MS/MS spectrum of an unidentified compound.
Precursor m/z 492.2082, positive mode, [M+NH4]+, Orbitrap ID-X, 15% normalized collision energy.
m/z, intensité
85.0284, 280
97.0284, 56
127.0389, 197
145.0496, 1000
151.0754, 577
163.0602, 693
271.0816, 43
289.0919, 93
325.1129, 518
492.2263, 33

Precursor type [M+NH4]+; M(neutral) = 492.2082 - 18.0338 = 474.1744 Da.
Even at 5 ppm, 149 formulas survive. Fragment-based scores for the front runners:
C16H27N8O7P +0.7 ppm, 100%
C23H33ClFO5P +1.2 ppm, 100%
C17H26F4N4O7 +1.3 ppm, 100%
C21H30O12 +1.4 ppm, 100%
Fragment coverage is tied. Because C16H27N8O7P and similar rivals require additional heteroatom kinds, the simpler C21H30O12 is chosen (+1.4 ppm; RDBE 7).
Here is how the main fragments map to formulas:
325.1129 C12H21O10+, loss of C9H13NO2
289.0919 C12H17O8+, loss of C9H17NO4
163.0602 C6H11O5+, loss of C15H23NO7
151.0754 C9H11O2+, loss of C12H23NO10
145.0496 C6H9O4+, loss of C15H25NO8
127.0389 C6H7O3+, loss of C15H27NO9
85.0284 C4H5O2+, loss of C17H29NO10
The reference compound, C=CCc1ccc(OC2OC(COC3OC(CO)C(O)C(O)C3O)C(O)C(O)C2O)c(O)c1, has the formula C21H30O12.
Any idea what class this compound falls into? Organic oxygen compounds > Organooxygen compounds > Carbohydrates and carbohydrate conjugates
